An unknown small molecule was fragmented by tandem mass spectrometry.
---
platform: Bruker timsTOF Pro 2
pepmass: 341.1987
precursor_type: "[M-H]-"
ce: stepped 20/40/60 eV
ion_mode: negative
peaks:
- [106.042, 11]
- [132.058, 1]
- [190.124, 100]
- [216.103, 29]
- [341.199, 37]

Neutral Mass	342.2056
Precursor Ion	C19H25N4O2-
Fragments	216.103 C13H14NO2-; 190.124 C12H16NO-; 106.042 C5H4N3-
Formula	C19H26N4O2
Rdbe	9
Groups	phenol, urea, benzene ring, piperidine, pyrazole
Smiles	C1CCC(Cc2ccc(O)cc2)N(C(=O)Nc2c(C)nn(C)c2C)C1
